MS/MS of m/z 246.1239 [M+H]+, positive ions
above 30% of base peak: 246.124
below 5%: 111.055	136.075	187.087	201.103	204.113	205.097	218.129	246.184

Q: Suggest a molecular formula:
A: C13H15N3O2
Q: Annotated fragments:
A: 204.113 C11H14N3O+
Q: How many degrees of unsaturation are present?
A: 8
Q: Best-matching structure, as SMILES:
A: CC(=O)Nc1ccc(C2=NNC(=O)CC2C)cc1
Q: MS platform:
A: Orbitrap ID-X
Q: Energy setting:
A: 20% (normalized)
